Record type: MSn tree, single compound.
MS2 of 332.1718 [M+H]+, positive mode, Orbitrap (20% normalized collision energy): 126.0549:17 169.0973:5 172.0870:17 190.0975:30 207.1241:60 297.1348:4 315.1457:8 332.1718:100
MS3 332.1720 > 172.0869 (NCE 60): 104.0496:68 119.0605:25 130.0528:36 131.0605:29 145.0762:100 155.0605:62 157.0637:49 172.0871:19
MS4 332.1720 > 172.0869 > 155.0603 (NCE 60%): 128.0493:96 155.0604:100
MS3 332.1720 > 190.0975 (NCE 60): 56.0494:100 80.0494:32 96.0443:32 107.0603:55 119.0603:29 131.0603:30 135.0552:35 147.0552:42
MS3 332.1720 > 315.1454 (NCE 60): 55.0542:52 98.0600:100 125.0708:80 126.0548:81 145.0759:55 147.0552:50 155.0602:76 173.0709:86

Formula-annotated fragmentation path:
C16H22N5O3+ -(C6H12N2O3)-> C10H10N3+ -(H3N)-> C10H7N2+
C16H22N5O3+ -(C6H10N2O2)-> C10H12N3O+
C16H22N5O3+ -(H3N)-> C16H19N4O3+
Formula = C16H21N5O3
Smiles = NC(=O)c1cccnc1N1CCN(C(=O)C2CCNC(=O)C2)CC1
